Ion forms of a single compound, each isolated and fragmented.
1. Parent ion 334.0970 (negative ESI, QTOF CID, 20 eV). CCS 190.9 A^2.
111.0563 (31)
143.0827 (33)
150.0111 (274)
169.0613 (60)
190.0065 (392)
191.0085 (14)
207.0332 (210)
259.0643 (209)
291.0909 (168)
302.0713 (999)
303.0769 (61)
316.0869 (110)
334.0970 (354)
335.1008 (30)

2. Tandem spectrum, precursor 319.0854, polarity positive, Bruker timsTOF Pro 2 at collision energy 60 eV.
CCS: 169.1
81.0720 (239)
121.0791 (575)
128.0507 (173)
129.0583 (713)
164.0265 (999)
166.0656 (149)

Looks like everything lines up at 335.1043 from 334.0970 as [M-H]-, 335.1047 from 319.0854 as [M+H-NH3]+ neutral.
1. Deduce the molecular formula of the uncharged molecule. C16H18ClN3O3
2. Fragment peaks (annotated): from the [M+H-NH3]+ precursor, 164.0265 C9H7ClN+, 129.0583 C9H7N+, 128.0507 C9H6N+
3. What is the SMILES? COC1CC(C(N)=O)N(C(=O)Cn2ccc3ccc(Cl)cc32)C1
4. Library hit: (2S,4S)-1-[2-(6-chloro-1H-indol-1-yl)acetyl]-4-methoxypyrrolidine-2-carboxamide
